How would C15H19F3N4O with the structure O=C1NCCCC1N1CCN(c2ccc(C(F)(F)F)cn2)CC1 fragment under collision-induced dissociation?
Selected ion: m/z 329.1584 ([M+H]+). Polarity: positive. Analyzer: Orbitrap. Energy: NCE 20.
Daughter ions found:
70.0649 <9> 189.0634 <23> 232.1059 <11> 329.1585 <100>
